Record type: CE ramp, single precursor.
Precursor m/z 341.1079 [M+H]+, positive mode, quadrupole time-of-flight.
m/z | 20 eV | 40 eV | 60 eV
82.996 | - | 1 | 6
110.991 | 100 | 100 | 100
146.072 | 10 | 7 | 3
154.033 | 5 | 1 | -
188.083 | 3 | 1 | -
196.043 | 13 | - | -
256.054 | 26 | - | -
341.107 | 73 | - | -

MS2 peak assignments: 196.043 C9H10NO2S+, 110.991 C5H3OS+
Neutral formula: C17H16N4O2S
Compound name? 3-(1-phenyl-1H-1,2,4-triazol-5-yl)-4-(thiophene-2-carbonyl)morpholine
Top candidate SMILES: O=C(c1cccs1)N1CCOCC1c1ncnn1-c1ccccc1
